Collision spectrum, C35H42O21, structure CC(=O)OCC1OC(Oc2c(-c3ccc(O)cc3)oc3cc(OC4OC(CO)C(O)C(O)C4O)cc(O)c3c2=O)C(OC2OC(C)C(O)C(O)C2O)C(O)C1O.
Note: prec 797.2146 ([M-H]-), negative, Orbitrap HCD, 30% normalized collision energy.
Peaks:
85.0291,6 C4H5O2-
178.9981,8
283.0235,20 C15H7O6-
284.0312,100 C15H8O6-
285.0393,18 C15H9O6-
326.0419,6 C17H10O7-
329.0649,6 C17H13O7-
363.1803,8
446.0840,28 C21H18O11-
635.1607,12 C29H31O16-
